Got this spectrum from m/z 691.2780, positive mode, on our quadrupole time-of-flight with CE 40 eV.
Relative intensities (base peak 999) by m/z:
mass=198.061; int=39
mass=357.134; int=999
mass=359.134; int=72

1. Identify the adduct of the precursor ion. [2M+Na]+
2. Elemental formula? C18H23ClN2O2
3. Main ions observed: 357.134 C18H23ClN2NaO2+
